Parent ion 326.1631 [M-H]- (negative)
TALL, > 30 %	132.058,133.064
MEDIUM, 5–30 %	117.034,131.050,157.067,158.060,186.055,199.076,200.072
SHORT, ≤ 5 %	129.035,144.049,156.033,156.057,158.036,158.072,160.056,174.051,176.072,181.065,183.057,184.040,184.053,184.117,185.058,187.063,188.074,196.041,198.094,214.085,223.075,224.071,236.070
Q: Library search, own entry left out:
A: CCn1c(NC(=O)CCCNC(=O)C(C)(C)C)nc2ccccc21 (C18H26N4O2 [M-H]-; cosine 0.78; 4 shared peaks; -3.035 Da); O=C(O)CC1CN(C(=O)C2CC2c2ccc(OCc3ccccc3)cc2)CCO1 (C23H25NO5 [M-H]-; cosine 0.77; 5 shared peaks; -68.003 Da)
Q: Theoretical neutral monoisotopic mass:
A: 327.1695
Q: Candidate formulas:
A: C12H24F3N5S (-0.2 ppm), C11H27Cl2N7 (-0.4 ppm), C17H21N5O2 (+2.6 ppm), C16H26ClN3O2 (-3.0 ppm), C10H26N5O5P (+9.8 ppm); 30 CHNOPSFCl formulas within 10 ppm
Q: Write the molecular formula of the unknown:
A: C17H21N5O2
Q: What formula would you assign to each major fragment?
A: 184.117 C13H14N-; 157.067 C11H9O-
Q: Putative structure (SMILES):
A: COc1ccc(C(=O)N2CCCC(c3nnn[nH]3)C2)cc1C1CC1
Q: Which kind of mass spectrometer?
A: Bruker timsTOF Pro 2
Q: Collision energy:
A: 60 eV
Q: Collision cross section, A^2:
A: 194.0
